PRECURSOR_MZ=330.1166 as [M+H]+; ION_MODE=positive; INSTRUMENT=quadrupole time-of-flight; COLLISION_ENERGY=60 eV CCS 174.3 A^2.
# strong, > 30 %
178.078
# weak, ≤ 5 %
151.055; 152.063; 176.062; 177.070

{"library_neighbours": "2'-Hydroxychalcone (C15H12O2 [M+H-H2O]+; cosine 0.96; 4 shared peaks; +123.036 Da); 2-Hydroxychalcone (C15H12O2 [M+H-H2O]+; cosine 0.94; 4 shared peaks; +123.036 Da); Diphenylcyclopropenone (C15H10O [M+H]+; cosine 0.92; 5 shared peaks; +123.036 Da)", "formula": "C18H19NO3S", "fragments": "178.078 C14H10+, 177.070 C14H9+, 152.063 C12H8+", "rdbe": "10", "groups": "amide; sulfone; benzene ring", "smiles": "CC(C(=O)N1Cc2ccccc2-c2ccccc2C1)S(C)(=O)=O"}
